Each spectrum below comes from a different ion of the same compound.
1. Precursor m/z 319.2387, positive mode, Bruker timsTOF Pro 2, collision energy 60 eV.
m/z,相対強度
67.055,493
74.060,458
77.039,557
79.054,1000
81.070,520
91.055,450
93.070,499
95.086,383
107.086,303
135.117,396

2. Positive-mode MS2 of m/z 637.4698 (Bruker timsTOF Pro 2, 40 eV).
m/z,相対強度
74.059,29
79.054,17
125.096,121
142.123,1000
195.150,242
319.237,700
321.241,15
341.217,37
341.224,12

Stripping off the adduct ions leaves 318.2314 from 319.2387 as [M+H]+; 318.2313 from 637.4698 as [2M+H]+.
1. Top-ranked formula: C19H30N2O2
2. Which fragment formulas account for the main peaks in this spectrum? from the [M+H]+ precursor, 93.070 C7H9+; 81.070 C6H9+; 79.054 C6H7+; 77.039 C6H5+; 67.055 C5H7+
3. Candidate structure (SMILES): O=C(NC1CCOC2(CCC2)C1)NC1CC2CC1C1CCCC21
